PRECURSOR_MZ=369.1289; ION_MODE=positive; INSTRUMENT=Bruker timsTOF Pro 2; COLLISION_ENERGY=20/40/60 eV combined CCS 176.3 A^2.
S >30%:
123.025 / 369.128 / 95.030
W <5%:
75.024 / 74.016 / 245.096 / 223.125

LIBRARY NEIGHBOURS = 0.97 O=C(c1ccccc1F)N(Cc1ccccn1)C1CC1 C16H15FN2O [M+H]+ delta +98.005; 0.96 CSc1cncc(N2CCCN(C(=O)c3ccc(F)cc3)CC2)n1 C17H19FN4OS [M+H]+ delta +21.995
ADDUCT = [M+H]+
NEUTRAL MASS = 368.1206
CANDIDATE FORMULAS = C12H24F4N2O2S2 (+0.2 ppm), C17H21FN2O4S (+2.8 ppm), C13H25Cl2F3N2O2 (-7.9 ppm), C14H23ClF2N4OS (-8.9 ppm); 112 CHNOPSFCl formulas within 10 ppm
FORMULA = C17H21FN2O4S
FRAGMENTS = 123.025 C7H4FO+, 95.030 C6H4F+
SMILES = O=C(c1ccc(F)cc1)N1CCCN(C(=O)C2CCCS2(=O)=O)CC1
NAME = 2-[4-(4-fluorobenzoyl)-1,4-diazepane-1-carbonyl]-1lambda6-thiolane-1,1-dione
